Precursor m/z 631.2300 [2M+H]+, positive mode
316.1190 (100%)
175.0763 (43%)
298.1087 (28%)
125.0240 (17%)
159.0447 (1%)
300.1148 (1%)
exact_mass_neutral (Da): 315.1107. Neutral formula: C17H17NO5. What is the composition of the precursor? C34H35N2O10+. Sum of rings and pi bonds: 10. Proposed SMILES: N(Cc1ccc(C(=O)O)o1)C(=O)c1ccc2c(c1)OC(C)(C)C2. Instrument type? Bruker timsTOF Pro 2. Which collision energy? 20/40/60 eV combined. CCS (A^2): 244.3.
